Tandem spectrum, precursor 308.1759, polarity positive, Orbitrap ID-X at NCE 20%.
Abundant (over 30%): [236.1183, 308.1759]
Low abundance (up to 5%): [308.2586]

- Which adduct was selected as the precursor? [M+H]+
- Possible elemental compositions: C19H21N3O (+0.5 ppm), C11H22F5N3O (+1.0 ppm), C11H25N5O3S (+2.6 ppm), C17H26NO2P (-4.9 ppm); 8 CHNOPSFCl formulas within 5 ppm
- From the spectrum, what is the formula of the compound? C19H21N3O
- Which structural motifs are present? alcohol, benzene ring, pyrimidine
- Canonical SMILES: Cc1ccc2nc(NC(C)(C)CO)nc(-c3ccccc3)c2c1
